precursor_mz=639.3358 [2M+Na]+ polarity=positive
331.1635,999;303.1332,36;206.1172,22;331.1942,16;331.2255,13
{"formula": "C16H24N2O4", "fragments": "331.1635 C16H24N2NaO4+", "rdbe": "6", "smiles": "CCOC(=O)C1(C(C)C)CCN(C(=O)Cc2cc(C)on2)C1", "instrument": "Bruker timsTOF Pro 2", "collision_energy": "60 eV", "ccs": "260.7"}
